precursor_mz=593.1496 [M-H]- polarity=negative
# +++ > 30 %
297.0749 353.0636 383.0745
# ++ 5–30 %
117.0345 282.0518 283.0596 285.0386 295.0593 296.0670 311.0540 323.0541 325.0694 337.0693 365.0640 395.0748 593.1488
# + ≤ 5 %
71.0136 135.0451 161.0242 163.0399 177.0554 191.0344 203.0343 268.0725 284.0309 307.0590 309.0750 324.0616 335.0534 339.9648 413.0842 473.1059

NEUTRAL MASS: 594.1585
CANDIDATE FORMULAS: C32H26N4O6S (-0.7 ppm), C32H32ClO7P (-0.9 ppm), C23H34ClF2N6O2PS2 (-1.7 ppm), C27H30O15 (-2.7 ppm); 449 CHNOPSFCl formulas within 5 ppm
FORMULA: C27H30O15
PRECURSOR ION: C27H29O15-
FRAGMENTS: 383.0745 C20H15O8-, 365.0640 C20H13O7-, 337.0693 C19H13O6-, 325.0694 C18H13O6-, 323.0541 C18H11O6-, 297.0749 C17H13O5-, 296.0670 C17H12O5-, 295.0593 C17H11O5-
CLASS: Phenylpropanoids and polyketides > Flavonoids > Flavonoid glycosides
NP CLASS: Shikimates and Phenylpropanoids / Flavonoids
SMILES: O=c1cc(-c2ccc(O)cc2)oc2c(C3OC(CO)C(O)C(O)C3O)c(O)c(C3OC(CO)C(O)C(O)C3O)c(O)c12
NAME: Vicenin 2
REPORTED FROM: Passiflora incarnata, Citrus reticulata, Citrus deliciosa and others
INSTRUMENT: Orbitrap ID-X
COLLISION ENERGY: NCE 20/45/60 merged
